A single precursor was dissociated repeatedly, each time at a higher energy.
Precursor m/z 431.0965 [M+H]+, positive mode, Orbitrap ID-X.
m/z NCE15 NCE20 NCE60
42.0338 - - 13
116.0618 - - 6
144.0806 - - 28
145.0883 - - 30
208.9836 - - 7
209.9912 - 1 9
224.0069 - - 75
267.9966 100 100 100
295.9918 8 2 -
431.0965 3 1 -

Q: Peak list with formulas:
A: 267.9966 C11H11BrNO2+, 224.0069 C10H11BrN+, 145.0883 C10H11N+, 144.0806 C10H10N+, 42.0338 C2H4N+
Q: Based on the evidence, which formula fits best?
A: C21H23BrN2O3
Q: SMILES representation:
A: C1CN(C(=O)OC)C(C(=O)Nc2c(C)cc(C)cc2C)c2cc(Br)ccc21
